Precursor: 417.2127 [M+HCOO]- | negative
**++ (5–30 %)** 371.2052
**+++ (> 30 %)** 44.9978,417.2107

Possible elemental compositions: C13H25FN10O2 (-0.3 ppm), C19H32O7 (-0.8 ppm), C18H30F2N4S (-3.8 ppm), C16H32N6S2 (+4.1 ppm), C20H28N4O3 (-4.4 ppm); 26 CHNOPSFCl formulas within 5 ppm
Which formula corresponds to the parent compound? C19H32O7
MS2 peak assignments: 44.9978 CHO2-
What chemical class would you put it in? Lipids and lipid-like molecules > Prenol lipids
Natural-product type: Terpenoids > Apocarotenoids > Megastigmanes
Best-matching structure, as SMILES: OC1C(OC2CC(C)C(C=CC(C)=O)C(C)(C)C2)OC(CO)C(O)C1O
Found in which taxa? Alangium premnifolium
MS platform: Orbitrap ID-X
CE: NCE 15
